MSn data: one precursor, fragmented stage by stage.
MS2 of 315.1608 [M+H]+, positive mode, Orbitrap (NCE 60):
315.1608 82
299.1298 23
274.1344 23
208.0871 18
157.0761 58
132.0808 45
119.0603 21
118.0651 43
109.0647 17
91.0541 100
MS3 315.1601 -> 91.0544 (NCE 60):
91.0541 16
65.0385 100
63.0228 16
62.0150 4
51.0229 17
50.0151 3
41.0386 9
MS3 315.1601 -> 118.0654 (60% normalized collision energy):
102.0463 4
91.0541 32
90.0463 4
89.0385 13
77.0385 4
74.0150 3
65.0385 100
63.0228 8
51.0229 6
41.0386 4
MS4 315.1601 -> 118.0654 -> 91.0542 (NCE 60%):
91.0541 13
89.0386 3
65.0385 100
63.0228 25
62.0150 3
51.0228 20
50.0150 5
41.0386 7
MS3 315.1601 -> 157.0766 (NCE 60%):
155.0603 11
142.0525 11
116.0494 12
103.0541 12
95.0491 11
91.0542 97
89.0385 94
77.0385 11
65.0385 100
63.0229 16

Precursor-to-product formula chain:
C20H19N4+ -(C13H12N4)-> C7H7+
- Formula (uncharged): C20H18N4
- Annotated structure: Cc1ccc(-c2nnc(C)c3nn(-c4ccc(C)cc4)cc23)cc1
